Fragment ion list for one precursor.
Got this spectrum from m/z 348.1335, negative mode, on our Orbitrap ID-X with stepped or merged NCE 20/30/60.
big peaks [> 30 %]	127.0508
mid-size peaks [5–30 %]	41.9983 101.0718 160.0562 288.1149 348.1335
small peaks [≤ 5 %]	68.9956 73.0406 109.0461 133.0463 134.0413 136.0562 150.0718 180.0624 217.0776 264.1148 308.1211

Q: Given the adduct [M-H]-, what is the neutral mass? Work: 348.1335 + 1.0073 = 349.1408 Da.
Formula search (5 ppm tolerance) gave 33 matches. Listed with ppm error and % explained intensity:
C13H16FN9O2 -0.9 ppm, 91%
C15H19F4N3O2 -1.6 ppm, 94%
C11H26F2N3O3PS +2.1 ppm, 75%
C14H20N7O2P -2.4 ppm, 74%
C10H17F2N9O3 -4.2 ppm, 92%
m/z 68.9956 cannot arise from C10H17F2N9O3, but from C15H19F4N3O2 it is readily CF3-.
Best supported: C15H19F4N3O2, mass error -1.6 ppm, RDBE 6.
Explaining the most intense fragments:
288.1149 C15H15FN3O2-, loss of F3H3
264.1148 C13H15FN3O2-, loss of C2H3F3
160.0562 C10H7FN-, loss of C5H11F3N2O2
136.0562 C8H7FN-, loss of C7H11F3N2O2
127.0508 C5H7N2O2-, loss of C10H11F4N
101.0718 C4H9N2O-, loss of C11H9F4NO
41.9983 CNO-, loss of C14H18F4N2O; cyanate
Verdict: N(CC(F)(F)F)C(C(=O)NCC(=O)NCC)c1ccc(F)cc1C (formula C15H19F4N3O2).
